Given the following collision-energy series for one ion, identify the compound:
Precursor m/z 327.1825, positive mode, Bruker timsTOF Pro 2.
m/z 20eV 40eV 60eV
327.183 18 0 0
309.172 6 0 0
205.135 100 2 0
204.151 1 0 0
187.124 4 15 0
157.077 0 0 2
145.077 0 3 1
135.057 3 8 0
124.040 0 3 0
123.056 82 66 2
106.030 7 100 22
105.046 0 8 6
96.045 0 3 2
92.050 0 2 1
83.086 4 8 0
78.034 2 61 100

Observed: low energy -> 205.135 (C12H17N2O+) base peak; high energy -> 78.034 (C5H4N+) base peak.
Which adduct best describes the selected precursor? [M+H]+. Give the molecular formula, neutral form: C18H22N4O2. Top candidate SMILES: CCCC(C)(CNC(=O)c1ccccn1)NC(=O)c1ccccn1. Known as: N-{2-methyl-1-[(pyridin-2-yl)formamido]pentan-2-yl}pyridine-2-carboxamide.
